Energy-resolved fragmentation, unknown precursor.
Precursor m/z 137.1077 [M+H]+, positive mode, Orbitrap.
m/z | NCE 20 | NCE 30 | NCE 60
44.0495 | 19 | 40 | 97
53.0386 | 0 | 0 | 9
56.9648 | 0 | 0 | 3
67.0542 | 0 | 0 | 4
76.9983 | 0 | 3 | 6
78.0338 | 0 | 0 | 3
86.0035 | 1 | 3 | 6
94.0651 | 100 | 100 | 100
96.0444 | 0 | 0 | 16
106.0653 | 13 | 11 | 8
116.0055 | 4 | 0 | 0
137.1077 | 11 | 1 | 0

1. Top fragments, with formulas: 106.0653 C7H8N+; 94.0651 C6H8N+; 44.0495 C2H6N+
2. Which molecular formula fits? C8H12N2
3. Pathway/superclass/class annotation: Alkaloids / Nicotinic acid alkaloids
4. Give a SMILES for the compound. CNCCc1ccccn1
5. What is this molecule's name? betahistine
6. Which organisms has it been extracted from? Caenorhabditis elegans
